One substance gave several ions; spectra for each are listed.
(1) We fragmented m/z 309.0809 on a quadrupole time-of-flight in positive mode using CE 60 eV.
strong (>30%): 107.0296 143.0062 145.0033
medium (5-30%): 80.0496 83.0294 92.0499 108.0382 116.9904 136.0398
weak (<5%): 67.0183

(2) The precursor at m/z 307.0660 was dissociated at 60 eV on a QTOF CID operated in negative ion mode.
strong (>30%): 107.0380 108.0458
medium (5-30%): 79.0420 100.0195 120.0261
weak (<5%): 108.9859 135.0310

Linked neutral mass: 308.0736 from 309.0809 as [M+H]+, 308.0733 from 307.0660 as [M-H]-
1. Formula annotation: C15H14ClFN2O2
2. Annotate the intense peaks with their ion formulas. from the [M-H]- precursor, 120.0261 C7H3FN-, 108.0458 C6H6NO-, 79.0420 C5H5N-
3. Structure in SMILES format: Cc1cc(=O)c(C(=O)N(C)Cc2ccc(Cl)c(F)c2)c[nH]1
4. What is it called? N-[(4-chloro-3-fluorophenyl)methyl]-N,6-dimethyl-4-oxo-1,4-dihydropyridine-3-carboxamide
